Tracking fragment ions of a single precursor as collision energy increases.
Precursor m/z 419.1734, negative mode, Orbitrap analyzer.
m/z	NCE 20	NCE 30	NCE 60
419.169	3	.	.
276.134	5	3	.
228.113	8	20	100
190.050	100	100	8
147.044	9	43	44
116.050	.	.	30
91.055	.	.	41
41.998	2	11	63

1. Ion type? [M-H]-
2. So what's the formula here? C23H24N4O4
3. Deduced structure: O=C(O)C(Cc1ccccc1)NC(=O)N1CCN(C(=O)c2c[nH]c3ccccc23)CC1
